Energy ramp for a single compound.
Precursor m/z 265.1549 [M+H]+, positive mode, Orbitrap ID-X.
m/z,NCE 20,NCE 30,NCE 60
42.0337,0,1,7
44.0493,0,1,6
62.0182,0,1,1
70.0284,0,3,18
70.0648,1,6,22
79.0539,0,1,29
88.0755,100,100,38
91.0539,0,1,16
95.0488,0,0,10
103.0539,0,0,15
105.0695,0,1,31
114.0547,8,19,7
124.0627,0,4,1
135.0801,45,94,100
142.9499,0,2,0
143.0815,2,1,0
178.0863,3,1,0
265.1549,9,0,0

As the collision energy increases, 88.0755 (C4H10NO+) gives way to 135.0801 (C9H11O+) as the dominant ion.
What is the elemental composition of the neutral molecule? C14H20N2O3
Give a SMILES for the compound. COc1cc(C)cc(CNC(=O)N2CCOCC2)c1
